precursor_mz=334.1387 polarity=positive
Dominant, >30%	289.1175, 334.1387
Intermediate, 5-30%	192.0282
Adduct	[M+H]+
Formula	C17H20FN3OS
Fragments	289.1175 C16H18FN2S+, 192.0282 C10H7FNS+
Rdbe	9
Smiles	C(c1csc(-c2ccccc2F)n1)N1CCCCC1(C)C(N)=O
Instrument	Bruker timsTOF Pro 2
Collision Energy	20 eV
Ccs	176.2
